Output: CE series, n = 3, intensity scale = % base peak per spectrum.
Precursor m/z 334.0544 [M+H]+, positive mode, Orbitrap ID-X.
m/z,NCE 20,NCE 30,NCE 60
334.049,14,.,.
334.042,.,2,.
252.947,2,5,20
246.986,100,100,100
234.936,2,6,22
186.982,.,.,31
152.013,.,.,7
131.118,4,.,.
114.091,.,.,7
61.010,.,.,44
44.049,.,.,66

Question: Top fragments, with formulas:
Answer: 246.986 C9H9Cl2N2S+; 44.049 C2H6N+
Question: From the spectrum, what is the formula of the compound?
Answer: C13H17Cl2N3OS
Question: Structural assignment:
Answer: N1(CCNC(=S)Nc2ccc(Cl)c(Cl)c2)CCOCC1
